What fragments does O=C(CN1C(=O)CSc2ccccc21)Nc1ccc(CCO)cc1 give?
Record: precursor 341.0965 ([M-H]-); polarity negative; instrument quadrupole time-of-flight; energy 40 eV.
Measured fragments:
strong (>30%): 134.007 [C7H4NS-] 136.023 [C7H6NS-] 164.017 [C8H6NOS-]
medium (5-30%): 116.051 [C8H6N-] 136.077 [C8H10NO-] 144.046 [C9H6NO-] 150.038 [C8H8NS-] 162.002 [C8H4NOS-] 176.018 [C9H6NOS-]
weak (<5%): 131.038 [C8H5NO-] 132.045 [C8H6NO-] 148.022 [C8H6NS-] 163.014 204.014 [C10H6NO2S-]
